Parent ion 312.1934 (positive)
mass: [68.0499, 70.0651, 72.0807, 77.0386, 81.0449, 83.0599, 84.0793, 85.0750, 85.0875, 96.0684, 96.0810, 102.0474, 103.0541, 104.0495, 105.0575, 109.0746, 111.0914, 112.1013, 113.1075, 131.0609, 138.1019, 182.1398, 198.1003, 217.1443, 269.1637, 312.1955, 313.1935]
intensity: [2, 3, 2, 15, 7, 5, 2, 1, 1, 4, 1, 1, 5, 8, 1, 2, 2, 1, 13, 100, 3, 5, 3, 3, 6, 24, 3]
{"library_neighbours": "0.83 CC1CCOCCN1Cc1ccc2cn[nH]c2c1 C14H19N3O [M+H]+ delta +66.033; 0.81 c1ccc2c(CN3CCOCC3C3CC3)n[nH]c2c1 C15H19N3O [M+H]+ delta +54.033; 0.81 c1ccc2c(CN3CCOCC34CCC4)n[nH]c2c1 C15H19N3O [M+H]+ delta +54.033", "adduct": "[M+H]+", "candidate_formulas": "C16H21N7 (+0.9 ppm), C12H26FN3O5 (+1.5 ppm), C13H22FN7O (-2.8 ppm), C10H23F2N7O2 (-6.4 ppm); 21 CHNOPSFCl formulas within 10 ppm", "formula": "C16H21N7", "fragments": "131.0609 C8H7N2+, 113.1075 C6H13N2+, 77.0386 C6H5+", "smiles": "CN(C)C1CN(Cc2ccc3cn[nH]c3c2)CC1n1ccnn1", "instrument": "Bruker timsTOF Pro 2", "collision_energy": "stepped 20/40/60 eV", "ccs": "176.2"}
